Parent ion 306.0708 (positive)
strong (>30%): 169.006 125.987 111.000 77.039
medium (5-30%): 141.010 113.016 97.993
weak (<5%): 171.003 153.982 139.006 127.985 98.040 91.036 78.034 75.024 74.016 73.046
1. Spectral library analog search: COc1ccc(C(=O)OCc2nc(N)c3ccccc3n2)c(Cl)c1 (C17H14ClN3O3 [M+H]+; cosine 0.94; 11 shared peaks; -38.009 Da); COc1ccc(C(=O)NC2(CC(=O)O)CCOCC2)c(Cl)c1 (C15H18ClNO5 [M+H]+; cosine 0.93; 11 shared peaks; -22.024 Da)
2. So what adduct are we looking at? [M+H]+
3. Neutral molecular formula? C13H14ClF2NO3
4. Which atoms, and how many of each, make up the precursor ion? C13H15ClF2NO3+
5. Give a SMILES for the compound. COc1ccc(C(=O)N2CCC(O)(C(F)F)C2)c(Cl)c1
6. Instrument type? Bruker timsTOF Pro 2
7. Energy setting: 60 eV
8. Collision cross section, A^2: 163.4
